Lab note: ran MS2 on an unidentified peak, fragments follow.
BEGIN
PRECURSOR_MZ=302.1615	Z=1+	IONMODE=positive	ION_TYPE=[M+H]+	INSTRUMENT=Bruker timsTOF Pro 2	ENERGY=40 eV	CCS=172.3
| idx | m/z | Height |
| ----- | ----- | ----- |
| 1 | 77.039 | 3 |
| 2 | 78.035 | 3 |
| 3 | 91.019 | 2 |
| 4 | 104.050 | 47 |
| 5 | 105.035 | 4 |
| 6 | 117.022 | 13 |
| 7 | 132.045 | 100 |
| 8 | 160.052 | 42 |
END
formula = C15H19N5O2
smiles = CCN1CCCN(C(=O)c2ccc3c(c2)nnn3C)CC1=O
